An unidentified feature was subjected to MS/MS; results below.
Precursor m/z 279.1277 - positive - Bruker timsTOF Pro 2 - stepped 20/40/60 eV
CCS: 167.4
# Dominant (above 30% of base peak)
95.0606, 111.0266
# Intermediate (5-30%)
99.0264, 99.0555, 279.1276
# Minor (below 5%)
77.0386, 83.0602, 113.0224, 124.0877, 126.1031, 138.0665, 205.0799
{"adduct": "[M+H]+", "neutral_mass": "278.1201", "precursor_ion": "C13H19N4OS+", "fragments": "138.0665 C6H8N3O+, 111.0266 C6H7S+, 99.0555 C4H7N2O+, 99.0264 C5H7S+, 95.0606 C5H7N2+, 83.0602 C4H7N2+", "formula": "C13H18N4OS", "rdbe": "7", "groups": "urea, thiophene, pyrazole", "smiles": "Cc1ccsc1CNC(=O)N(C)Cc1cnn(C)c1"}
